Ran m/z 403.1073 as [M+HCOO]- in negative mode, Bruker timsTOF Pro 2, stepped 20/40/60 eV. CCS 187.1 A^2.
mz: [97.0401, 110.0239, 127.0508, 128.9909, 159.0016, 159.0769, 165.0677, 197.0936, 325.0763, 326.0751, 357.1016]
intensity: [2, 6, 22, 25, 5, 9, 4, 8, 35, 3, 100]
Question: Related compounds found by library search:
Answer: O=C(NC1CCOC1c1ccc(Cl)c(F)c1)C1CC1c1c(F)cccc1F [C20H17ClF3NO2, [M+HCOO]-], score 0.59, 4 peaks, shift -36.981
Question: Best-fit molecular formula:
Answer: C16H20ClFN2O4
Question: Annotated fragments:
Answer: 357.1016 C16H19ClFN2O4-; 325.0763 C15H15ClFN2O3-; 159.0769 C6H11N2O3-; 128.9909 C6H3ClF-; 127.0508 C5H7N2O2-
Question: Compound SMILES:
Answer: COC(=O)CNC(=O)C(C)NC1CCOC1c1ccc(Cl)c(F)c1
